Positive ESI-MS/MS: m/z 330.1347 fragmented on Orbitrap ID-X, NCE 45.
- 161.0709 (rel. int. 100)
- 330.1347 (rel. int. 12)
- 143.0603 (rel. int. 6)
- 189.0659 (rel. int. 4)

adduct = [M+H]+
candidate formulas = C12H25Cl2N3O3 (+0.4 ppm), C19H15N5O (-0.7 ppm), C9H21FN5O5P (+3.0 ppm); 21 CHNOPSFCl formulas within 5 ppm
formula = C19H15N5O
groups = amide; benzene ring; pyridine; imidazole
smiles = O=C(c1cc(-n2cccc2)ccn1)N1CCn2c1nc1ccccc12
